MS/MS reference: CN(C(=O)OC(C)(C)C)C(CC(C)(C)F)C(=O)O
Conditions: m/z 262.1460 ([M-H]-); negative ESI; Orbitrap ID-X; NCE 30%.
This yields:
57.0340 6
73.0652 9
96.0812 28
124.0760 16
140.0710 7
142.0864 7
153.0425 6
168.0657 100
173.0483 9
186.0764 8
188.0719 73
242.1388 31
262.1453 4
